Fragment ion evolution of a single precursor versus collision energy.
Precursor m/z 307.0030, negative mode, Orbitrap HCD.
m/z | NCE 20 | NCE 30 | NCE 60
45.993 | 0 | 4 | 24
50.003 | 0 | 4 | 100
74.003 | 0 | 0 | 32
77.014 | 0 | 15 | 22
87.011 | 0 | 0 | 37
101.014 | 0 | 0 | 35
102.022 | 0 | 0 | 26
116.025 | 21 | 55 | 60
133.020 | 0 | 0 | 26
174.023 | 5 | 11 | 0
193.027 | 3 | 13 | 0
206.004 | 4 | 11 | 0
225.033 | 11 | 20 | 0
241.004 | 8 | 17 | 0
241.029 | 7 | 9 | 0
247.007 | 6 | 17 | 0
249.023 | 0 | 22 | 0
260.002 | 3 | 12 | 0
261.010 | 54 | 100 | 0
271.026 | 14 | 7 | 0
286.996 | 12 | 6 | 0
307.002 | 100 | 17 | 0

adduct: [M-H]-
fragments: 286.996 C12H4ClN4O3-; 271.026 C12H4FN4O3-; 261.010 C12H5ClFN3O-; 260.002 C12H4ClFN3O-; 247.007 C12H5ClFN2O-; 225.033 C12H4FN3O-; 116.025 C6H2N3-; 102.022 C6H2N2-
formula: C12H6ClFN4O3
class: Benzoxadiazoles
smiles: O=[N+]([O-])c1c(Nc2cc(F)cc(Cl)c2)ccc2nonc12
